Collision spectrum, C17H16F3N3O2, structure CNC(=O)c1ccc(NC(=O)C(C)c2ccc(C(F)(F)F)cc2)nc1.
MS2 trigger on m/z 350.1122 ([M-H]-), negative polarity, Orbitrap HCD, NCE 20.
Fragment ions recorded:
Intense: m/z 176.0460, 173.0579
Moderate: m/z 350.1123, 150.0669, 153.0518
Faint: m/z 93.0454, 119.0249
